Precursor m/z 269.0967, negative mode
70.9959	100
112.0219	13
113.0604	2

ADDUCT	[M-H]-
FORMULA	C12H18N2O3S
FRAGMENTS	112.0219 C5H6NS-
SMILES	Cc1nc(C)c(C(=O)NC(C)(C(=O)O)C(C)C)s1
NAME	2-[(2,4-dimethyl-1,3-thiazol-5-yl)formamido]-2,3-dimethylbutanoic acid
INSTRUMENT	Bruker timsTOF Pro 2
COLLISION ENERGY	40 eV
CCS	165.3
